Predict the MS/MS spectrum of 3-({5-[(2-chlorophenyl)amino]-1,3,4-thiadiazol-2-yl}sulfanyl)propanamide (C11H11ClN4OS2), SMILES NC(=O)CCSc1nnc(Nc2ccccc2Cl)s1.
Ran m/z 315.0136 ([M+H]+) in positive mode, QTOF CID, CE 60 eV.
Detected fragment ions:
99.000 : 29 / 118.052 : 26 / 126.012 : 42 / 127.019 : 87 / 151.033 : 70 / 152.014 : 100
Collision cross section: 165.0
